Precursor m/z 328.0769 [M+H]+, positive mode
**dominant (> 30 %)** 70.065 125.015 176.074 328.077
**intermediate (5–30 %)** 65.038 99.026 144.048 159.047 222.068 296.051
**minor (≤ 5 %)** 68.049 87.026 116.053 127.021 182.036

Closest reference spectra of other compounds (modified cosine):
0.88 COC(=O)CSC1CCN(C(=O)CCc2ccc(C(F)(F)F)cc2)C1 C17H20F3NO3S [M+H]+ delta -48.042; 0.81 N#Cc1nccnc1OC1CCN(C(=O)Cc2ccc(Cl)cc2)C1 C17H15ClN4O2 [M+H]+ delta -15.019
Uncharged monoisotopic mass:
327.0696
Which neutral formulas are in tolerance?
C15H18ClNO3S (+0.1 ppm), C21H10FNO2 (+0.2 ppm), C8H17F3NO7P (+0.5 ppm), C18H11F2NO3 (-3.3 ppm), C12H19ClFNO4S (-3.4 ppm); 40 CHNOPSFCl formulas within 5 ppm
Based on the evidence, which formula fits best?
C15H18ClNO3S
Motif-indicating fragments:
125.015 = chlorobenzyl, 70.065 = pyrrolinium (proline/pyrrolidine immonium)
IHD?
7
Output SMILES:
COC(=O)CSC1CCN(C(=O)Cc2ccccc2Cl)C1
Instrument:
Orbitrap ID-X
Energy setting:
NCE 20/30/60 merged
